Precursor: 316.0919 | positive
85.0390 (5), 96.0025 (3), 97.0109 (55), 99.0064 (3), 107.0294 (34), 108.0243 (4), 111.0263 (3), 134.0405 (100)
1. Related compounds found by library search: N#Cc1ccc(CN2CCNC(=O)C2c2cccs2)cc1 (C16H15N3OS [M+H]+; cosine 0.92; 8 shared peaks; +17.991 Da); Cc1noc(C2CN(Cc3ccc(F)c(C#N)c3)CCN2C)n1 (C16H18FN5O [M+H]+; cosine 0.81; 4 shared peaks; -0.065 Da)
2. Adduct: [M+H]+
3. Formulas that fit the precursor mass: C16H14FN3OS (+1.5 ppm), C14H16F2NO3P (+3.3 ppm), C12H14FN3O6 (-6.5 ppm), C9H19FN3O4PS (+9.0 ppm), C21H14ClN (+10.0 ppm); 55 CHNOPSFCl formulas within 10 ppm
4. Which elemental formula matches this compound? C16H14FN3OS
5. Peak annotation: 134.0405 C8H5FN+; 107.0294 C7H4F+; 97.0109 C5H5S+; 85.0390 C3H5N2O+
6. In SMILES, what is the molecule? N#Cc1ccc(F)c(CN2CCNC(=O)C2c2cccs2)c1
7. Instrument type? Bruker timsTOF Pro 2
8. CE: 60 eV
9. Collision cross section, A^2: 173.1
